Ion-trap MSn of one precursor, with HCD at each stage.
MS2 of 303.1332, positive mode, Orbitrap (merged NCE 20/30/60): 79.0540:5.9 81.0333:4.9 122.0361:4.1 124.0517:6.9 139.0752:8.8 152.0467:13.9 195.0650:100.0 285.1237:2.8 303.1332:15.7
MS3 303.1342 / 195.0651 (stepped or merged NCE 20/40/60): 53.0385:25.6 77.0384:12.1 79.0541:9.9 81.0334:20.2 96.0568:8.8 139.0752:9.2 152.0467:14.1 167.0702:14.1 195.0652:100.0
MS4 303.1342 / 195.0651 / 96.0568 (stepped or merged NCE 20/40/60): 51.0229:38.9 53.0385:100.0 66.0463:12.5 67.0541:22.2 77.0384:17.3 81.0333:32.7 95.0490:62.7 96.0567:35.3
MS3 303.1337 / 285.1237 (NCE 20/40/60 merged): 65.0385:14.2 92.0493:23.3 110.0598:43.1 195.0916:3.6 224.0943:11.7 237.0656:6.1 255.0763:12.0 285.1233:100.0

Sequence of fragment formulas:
C16H19N2O4+, minus C6H8N2 gives C10H11O4+
C16H19N2O4+, minus H2O gives C16H17N2O3+
{"adduct": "[M+H]+", "formula": "C16H18N2O4", "smiles": "COc1cc(C(=O)NCc2ccccn2)cc(OC)c1OC"}
